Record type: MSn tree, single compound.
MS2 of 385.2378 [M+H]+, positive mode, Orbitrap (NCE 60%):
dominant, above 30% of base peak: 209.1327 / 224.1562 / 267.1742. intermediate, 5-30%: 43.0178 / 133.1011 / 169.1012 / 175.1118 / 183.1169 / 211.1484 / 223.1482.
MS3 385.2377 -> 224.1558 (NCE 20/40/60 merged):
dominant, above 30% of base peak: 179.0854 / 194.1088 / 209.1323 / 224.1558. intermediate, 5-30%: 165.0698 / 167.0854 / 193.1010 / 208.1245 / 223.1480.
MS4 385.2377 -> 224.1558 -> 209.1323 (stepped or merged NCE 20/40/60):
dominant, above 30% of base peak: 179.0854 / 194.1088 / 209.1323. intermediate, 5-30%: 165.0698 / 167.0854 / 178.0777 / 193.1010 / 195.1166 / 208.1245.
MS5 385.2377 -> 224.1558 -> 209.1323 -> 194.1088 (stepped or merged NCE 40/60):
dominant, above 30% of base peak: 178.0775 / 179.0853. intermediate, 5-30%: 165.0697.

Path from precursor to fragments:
C24H33O4+ -(C7H13O4)-> C17H20+ -(CH3)-> C16H17+ -(CH3)-> C15H14+
1. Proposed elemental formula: C24H32O4
2. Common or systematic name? Megestrol acetate
3. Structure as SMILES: CC(=O)OC1(C(C)=O)CCC2C3C=C(C)C4=CC(=O)CCC4(C)C3CCC21C
